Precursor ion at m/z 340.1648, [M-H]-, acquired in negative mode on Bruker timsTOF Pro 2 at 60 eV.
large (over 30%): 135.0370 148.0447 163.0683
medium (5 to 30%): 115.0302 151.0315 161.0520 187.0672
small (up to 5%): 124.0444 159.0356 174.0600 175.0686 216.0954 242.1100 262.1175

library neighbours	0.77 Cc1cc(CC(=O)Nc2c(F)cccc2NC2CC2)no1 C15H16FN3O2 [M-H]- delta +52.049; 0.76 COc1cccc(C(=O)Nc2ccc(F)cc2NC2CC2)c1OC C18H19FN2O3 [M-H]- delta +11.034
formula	C17H22F3N3O
fragments	163.0683 C9H8FN2-, 161.0520 C9H6FN2-, 148.0447 C8H5FN2-
smiles	O=C(Nc1ccc(F)cc1NC1CC1)C1CCN(CC(F)F)CC1
